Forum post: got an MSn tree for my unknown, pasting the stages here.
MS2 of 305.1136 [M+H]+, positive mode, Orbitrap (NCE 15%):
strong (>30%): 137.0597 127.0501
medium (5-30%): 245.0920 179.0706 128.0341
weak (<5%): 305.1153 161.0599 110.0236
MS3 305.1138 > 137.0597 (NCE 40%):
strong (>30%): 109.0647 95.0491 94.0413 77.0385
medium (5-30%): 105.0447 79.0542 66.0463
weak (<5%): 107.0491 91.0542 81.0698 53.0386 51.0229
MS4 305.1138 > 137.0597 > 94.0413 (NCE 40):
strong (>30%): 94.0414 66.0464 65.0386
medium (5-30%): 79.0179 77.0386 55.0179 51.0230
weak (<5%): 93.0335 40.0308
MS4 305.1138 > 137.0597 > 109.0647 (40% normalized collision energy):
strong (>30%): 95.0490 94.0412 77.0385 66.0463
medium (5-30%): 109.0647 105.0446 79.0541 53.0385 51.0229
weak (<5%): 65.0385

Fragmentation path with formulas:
C15H17N2O5+ -(C7H8N2O3)-> C8H9O2+ -(C2H3O)-> C6H6O+
C15H17N2O5+ -(C7H8N2O3)-> C8H9O2+ -(CO)-> C7H9O+
What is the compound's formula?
C15H16N2O5
Best-matching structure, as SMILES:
COc1cccc(C(CC(=O)O)NC(=O)c2ncoc2C)c1
